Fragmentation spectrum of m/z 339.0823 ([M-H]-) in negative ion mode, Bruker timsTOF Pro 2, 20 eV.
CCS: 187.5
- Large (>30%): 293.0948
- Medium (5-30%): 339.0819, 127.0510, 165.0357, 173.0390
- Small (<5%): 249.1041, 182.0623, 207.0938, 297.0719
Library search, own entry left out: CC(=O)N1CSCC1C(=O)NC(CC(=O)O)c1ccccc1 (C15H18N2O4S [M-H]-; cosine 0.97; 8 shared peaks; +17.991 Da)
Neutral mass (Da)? 340.0893
Suggest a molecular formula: C15H17FN2O4S
Formula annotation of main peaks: 293.0948 C14H14FN2O4-, 165.0357 C9H6FO2-, 127.0510 C5H7N2O2-
Structure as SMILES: CC(=O)N1CSCC1C(=O)NC(CC(=O)O)c1ccc(F)cc1
